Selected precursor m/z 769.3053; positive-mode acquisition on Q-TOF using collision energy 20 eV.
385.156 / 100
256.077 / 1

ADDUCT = [2M+H]+
NEUTRAL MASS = 384.1485
FORMULA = C21H21FN2O4
GROUPS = carboxylic acid, amide, benzene ring, piperidine, aryl fluoride
SMILES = Cc1cc(F)cc(C(=O)Nc2ccc(C(=O)N3CCC(C(=O)O)CC3)cc2)c1
NAME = 1-[4-(3-fluoro-5-methylbenzamido)benzoyl]piperidine-4-carboxylic acid
